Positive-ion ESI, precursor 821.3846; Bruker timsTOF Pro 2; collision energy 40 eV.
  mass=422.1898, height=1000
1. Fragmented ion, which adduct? [2M+Na]+
2. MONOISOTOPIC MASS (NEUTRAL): 399.1980
3. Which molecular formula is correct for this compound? C22H29N3O2S
